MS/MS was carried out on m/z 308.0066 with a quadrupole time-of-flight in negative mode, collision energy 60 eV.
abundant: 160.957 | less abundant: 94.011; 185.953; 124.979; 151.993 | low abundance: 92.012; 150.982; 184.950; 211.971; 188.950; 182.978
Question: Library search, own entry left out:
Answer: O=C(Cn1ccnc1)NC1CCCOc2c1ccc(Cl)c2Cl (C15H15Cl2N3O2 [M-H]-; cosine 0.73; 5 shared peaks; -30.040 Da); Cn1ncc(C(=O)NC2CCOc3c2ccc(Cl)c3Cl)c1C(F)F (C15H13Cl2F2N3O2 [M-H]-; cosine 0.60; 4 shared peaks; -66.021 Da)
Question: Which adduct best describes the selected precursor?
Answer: [M-H]-
Question: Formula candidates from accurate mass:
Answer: C12H11Cl2F2NO2 (+1.2 ppm), C16H2F3N3O (-3.6 ppm), C12H8ClN3O5 (-4.4 ppm), C8H9F2N5O2S2 (-8.7 ppm); 68 CHNOPSFCl formulas within 10 ppm
Question: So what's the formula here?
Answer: C12H11Cl2F2NO2
Question: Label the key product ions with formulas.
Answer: 160.957 C6H3Cl2O-, 124.979 C6H2ClO-, 94.011 C2H2F2NO-
Question: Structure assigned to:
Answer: N-(8,9-dichloro-2,3,4,5-tetrahydro-1-benzoxepin-5-yl)-2,2-difluoroacetamide
Question: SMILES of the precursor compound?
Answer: O=C(NC1CCCOc2c1ccc(Cl)c2Cl)C(F)F
